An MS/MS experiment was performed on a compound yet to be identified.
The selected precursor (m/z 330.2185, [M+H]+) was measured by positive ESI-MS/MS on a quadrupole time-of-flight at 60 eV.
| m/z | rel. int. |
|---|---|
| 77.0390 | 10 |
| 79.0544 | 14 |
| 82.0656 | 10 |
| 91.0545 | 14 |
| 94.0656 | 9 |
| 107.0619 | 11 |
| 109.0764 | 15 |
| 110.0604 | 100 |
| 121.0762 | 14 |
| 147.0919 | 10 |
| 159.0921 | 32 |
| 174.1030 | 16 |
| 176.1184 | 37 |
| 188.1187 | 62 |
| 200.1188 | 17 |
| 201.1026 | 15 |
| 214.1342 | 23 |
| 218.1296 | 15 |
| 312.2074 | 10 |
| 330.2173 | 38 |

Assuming [M+H]+, subtracting the adduct gives 330.2185 - 1.0073 = 329.2112 Da for the neutral.
Note: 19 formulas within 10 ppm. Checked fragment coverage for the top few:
C19H27N3O2 +2.7 ppm, 97%
C9H25F2N9O2 +3.9 ppm, 55%
C12H24FN9O +7.4 ppm, 64%
Highest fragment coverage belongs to C19H27N3O2, which deviates by +2.7 ppm and has RDBE 8.
Fragment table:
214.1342 C13H16N3+, loss of C6H12O2
200.1188 C12H14N3+, loss of C7H14O2
188.1187 C11H14N3+, loss of C8H14O2
176.1184 C10H14N3+, loss of C9H14O2
174.1030 C10H12N3+, loss of C9H16O2
159.0921 C10H11N2+, loss of C9H17NO2
110.0604 C6H8NO+, loss of C13H20N2O
The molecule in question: 2-{2-cyclopropyl-5H,6H,7H-cyclopenta[d]pyrimidin-4-yl}-9-oxa-2-azaspiro[5.5]undecan-4-ol (C19H27N3O2), SMILES O1CCC2(CC1)CC(O)CN(c1nc(C3CC3)nc3c1CCC3)C2.
